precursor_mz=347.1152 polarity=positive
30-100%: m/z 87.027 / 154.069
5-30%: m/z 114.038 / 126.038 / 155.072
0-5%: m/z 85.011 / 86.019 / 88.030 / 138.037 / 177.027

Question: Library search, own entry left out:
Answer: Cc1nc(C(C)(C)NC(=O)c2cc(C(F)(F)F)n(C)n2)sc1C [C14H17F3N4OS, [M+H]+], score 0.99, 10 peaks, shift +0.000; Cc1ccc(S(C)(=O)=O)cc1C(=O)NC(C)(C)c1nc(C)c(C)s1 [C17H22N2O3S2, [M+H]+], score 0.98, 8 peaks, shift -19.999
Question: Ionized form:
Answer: [M+H]+
Question: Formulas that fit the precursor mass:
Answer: C14H17F3N4OS (+1.2 ppm), C13H28Cl2N2S2 (+2.4 ppm), C12H19F4N2O3P (+2.8 ppm), C15H26Cl2F2S (-6.1 ppm), C11H13F3N8O2 (-9.9 ppm); 88 CHNOPSFCl formulas within 10 ppm
Question: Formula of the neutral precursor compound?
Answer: C14H17F3N4OS
Question: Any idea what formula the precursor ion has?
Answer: C14H18F3N4OS+
Question: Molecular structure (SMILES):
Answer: Cc1nc(C(C)(C)NC(=O)c2ccn(CC(F)(F)F)n2)sc1C
Question: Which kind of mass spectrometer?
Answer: Bruker timsTOF Pro 2
Question: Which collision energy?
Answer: 60 eV
Question: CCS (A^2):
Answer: 178.1
